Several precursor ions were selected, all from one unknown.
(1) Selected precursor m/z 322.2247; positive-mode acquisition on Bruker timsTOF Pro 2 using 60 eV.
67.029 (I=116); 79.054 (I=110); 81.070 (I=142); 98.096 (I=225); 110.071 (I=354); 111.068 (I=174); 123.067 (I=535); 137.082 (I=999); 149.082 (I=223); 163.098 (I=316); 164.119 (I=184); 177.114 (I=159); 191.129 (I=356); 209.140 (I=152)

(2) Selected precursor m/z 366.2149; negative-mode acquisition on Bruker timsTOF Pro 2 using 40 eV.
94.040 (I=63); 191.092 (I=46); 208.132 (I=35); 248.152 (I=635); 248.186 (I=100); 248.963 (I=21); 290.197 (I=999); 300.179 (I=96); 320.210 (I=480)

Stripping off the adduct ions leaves 321.2174 from 322.2247 as [M+H]+; 321.2167 from 366.2149 as [M+HCOO]-.
formula: C16H27N5O2
fragments: from the [M+H]+ precursor, 191.129 C10H15N4+; 163.098 C8H11N4+; 137.082 C6H9N4+; 123.067 C5H7N4+; 110.071 C5H8N3+
smiles: C1CCN(c2cc(NC(CC)CO)ncn2)CC1CNC(C)=O
